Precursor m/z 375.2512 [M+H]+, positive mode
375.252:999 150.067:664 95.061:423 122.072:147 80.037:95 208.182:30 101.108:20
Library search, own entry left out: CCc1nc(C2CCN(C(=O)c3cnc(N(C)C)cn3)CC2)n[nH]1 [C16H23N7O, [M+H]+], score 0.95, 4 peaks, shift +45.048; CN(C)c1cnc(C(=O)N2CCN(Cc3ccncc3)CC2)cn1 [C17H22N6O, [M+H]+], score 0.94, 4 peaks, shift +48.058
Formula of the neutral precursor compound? C19H30N6O2
Which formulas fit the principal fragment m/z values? 208.182 C12H22N3+; 150.067 C7H8N3O+; 122.072 C6H8N3+; 95.061 C5H7N2+; 80.037 C4H4N2+
Proposed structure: CN1CCN(C(=O)CC2CCN(C(=O)c3cnc(N(C)C)cn3)CC2)CC1
Proper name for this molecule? 2-{1-[5-(dimethylamino)pyrazine-2-carbonyl]piperidin-4-yl}-1-(4-methylpiperazin-1-yl)ethan-1-one
Instrument: Bruker timsTOF Pro 2
Collision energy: stepped 20/40/60 eV
CCS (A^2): 188.6
